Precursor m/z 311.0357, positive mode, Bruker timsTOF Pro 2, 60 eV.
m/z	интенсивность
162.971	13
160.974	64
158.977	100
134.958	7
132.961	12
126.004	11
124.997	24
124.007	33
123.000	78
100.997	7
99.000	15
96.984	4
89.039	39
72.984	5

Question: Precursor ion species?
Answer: [M+H]+
Question: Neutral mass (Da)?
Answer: 310.0276
Question: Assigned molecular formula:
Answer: C14H12Cl2N2O2
Question: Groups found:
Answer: amide; benzene ring; pyridine; aryl chloride
Question: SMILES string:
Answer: c1(=O)ccc(NC(C)=O)cn1Cc1ccc(Cl)c(Cl)c1
